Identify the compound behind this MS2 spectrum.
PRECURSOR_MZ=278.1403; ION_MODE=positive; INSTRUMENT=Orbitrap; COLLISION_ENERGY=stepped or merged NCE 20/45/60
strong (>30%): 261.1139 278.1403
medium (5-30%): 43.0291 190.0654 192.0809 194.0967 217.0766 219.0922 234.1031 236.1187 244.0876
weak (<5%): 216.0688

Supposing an [M+H]+ ion, M works out to 278.1403 - 1.0073 = 277.1330 Da.
The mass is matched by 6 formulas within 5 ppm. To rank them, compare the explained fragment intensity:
C16H15N5 +1.0 ppm, 92%
C8H16F5N5 +1.6 ppm, 88%
C8H19N7O2S +3.4 ppm, 85%
C13H24FNS2 -1.4 ppm, 45%
C12H20FNO5 +1.7 ppm, 45%
C16H15N5 explains m/z 194.0967 as C14H12N+, a fragment for which C8H16F5N5 has no subformula.
Assigned: C16H15N5; ppm error +1.0; rings + double bonds 12.
Assign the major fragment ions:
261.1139 C16H13N4+, loss of ammonia (H3N)
244.0876 C16H10N3+, loss of H6N2
236.1187 C15H14N3+, loss of CH2N2
219.0922 C15H11N2+, loss of CH5N3
217.0766 C15H9N2+, loss of CH7N3
190.0654 C14H8N+, loss of C2H8N4
43.0291 CH3N2+, loss of C15H13N3
Assign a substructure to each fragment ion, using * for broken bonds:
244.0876 *C(=N)c1ccc(-c2cc3ccc(C(*)=N)cc3[nH]2)cc1
190.0654 *c1ccc(-c2cc3ccc(*)cc3[nH]2)cc1
Class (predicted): Indoles and derivatives / Indoles
Solution: dapi (C16H15N5), SMILES N=C(N)c1ccc(-c2cc3ccc(C(=N)N)cc3[nH]2)cc1.
